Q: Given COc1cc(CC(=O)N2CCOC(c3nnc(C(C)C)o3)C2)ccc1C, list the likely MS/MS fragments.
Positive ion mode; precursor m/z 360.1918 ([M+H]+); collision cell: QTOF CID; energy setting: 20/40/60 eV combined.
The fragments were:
72.0454/4% 86.0609/16% 103.0550/4% 105.0707/7% 113.0717/9% 120.0576/6% 127.0872/7% 128.0827/5% 135.0810/59% 169.0977/10% 198.1243/100% 360.1925/53%
